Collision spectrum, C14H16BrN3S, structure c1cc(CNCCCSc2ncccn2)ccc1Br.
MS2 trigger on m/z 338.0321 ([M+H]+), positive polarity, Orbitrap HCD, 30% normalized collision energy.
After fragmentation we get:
56.049:0.02
58.065:0.07
153.048:0.65
168.965:1.00
226.023:0.25
280.974:0.02
338.032:0.03
